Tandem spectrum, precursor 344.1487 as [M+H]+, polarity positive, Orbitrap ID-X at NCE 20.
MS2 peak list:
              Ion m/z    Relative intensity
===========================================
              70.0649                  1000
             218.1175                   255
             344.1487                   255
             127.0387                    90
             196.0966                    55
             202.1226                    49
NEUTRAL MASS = 343.1420
PRECURSOR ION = C19H22NO5+
FRAGMENTS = 218.1175 C13H16NO2+; 127.0387 C6H7O3+; 70.0649 C4H8N+
DIAGNOSTIC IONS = 70.0649 = pyrrolinium (proline/pyrrolidine immonium)
FORMULA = C19H21NO5
RDBE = 10
GROUPS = amide; methoxy; benzene ring; pyrrolidine
SMILES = c1(C)cc(OC2CCN(C(=O)Cc3cccc(OC)c3)C2)cc(=O)o1
